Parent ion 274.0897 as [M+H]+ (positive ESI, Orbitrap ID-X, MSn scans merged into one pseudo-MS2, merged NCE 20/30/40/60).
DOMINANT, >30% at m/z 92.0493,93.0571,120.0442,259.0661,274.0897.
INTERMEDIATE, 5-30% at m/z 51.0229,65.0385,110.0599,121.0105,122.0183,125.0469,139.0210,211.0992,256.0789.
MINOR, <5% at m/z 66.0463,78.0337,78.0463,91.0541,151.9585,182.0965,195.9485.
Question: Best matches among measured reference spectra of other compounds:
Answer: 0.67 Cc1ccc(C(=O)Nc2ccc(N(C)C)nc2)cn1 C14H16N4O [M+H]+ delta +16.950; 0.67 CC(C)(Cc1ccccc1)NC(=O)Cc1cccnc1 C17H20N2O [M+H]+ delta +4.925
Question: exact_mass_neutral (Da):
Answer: 273.0823
Question: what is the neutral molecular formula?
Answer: C15H15NO2S
Question: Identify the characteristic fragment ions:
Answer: 91.0541 = benzyl/tropylium
Question: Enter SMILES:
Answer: c1cc([S+](C)[O-])ccc1CC(=O)c1ccc(C)nc1
